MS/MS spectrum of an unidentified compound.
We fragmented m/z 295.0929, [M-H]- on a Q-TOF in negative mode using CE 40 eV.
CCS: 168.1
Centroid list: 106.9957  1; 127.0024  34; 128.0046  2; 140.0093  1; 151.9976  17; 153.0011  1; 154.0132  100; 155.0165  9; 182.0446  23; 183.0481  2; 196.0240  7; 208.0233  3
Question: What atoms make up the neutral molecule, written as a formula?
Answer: C14H17FN2O2S
Question: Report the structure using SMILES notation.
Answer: CC(=O)NCCC(=O)NC1CCSc2c(F)cccc21
Question: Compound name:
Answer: 3-acetamido-N-(8-fluoro-3,4-dihydro-2H-1-benzothiopyran-4-yl)propanamide
